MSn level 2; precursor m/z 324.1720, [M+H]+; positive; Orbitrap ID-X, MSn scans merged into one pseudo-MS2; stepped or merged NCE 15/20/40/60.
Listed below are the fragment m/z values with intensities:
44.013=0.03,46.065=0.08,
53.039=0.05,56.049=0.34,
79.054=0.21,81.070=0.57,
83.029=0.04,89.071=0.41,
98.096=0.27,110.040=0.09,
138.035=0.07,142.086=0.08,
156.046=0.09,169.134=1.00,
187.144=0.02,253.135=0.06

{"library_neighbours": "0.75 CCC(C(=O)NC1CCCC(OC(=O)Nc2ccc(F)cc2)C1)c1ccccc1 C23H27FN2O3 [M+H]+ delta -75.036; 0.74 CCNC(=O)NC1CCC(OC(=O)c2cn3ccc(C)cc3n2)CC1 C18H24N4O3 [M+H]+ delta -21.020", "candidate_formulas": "C16H22FN3O3 (+0.6 ppm), C9H22FN9OS (-1.5 ppm), C11H23ClFN7O (+3.3 ppm), C14H27FNO4P (-4.5 ppm), C11H22F5N3O2 (+4.7 ppm); 14 CHNOPSFCl formulas within 5 ppm", "formula": "C16H22FN3O3", "rdbe": "7", "groups": "urea; carbamate; benzene ring; aryl fluoride", "smiles": "CCNC(=O)NC1CCCC(OC(=O)Nc2ccc(F)cc2)C1"}
